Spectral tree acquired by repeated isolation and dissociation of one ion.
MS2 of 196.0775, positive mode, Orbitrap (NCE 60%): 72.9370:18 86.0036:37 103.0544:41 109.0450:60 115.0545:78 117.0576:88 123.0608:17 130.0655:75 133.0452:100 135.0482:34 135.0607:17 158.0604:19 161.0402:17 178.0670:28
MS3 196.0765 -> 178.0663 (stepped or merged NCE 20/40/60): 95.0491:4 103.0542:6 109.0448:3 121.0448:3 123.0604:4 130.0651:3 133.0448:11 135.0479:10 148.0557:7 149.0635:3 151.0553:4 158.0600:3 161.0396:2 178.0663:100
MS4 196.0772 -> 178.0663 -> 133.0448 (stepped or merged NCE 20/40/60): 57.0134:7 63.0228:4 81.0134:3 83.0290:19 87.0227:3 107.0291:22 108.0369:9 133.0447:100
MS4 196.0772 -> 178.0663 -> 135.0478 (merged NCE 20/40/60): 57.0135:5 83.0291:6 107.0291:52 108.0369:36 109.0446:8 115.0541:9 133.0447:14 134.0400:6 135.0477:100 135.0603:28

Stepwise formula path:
C10H11FNO2+ -(H2O)-> C10H9FNO+ -(CH3NO)-> C9H6F+
C10H11FNO2+ -(H2O)-> C10H9FNO+ -(C2H3O)-> C8H6FN+
ADDUCT: [M+H]+
FORMULA: C10H10FNO2
SMILES: O=C(O)c1ccc(F)c2c1CNCC2
